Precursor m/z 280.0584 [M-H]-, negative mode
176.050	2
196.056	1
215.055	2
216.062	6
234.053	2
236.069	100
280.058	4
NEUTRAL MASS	281.0664
CANDIDATE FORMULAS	C8H12FN3O7 (-0.9 ppm), C11H17ClFNO2S (+1.5 ppm), C14H10F3NO2 (-2.4 ppm), C5H12F4N5O2P (-2.8 ppm), C9H13F2N3O3S (+3.9 ppm); 18 CHNOPSFCl formulas within 5 ppm
FORMULA	C14H10F3NO2
NAME	flufenamic acid
SMILES	O=C(O)c1ccccc1Nc1cccc(C(F)(F)F)c1
INSTRUMENT	Orbitrap ID-X
COLLISION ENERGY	NCE 30%
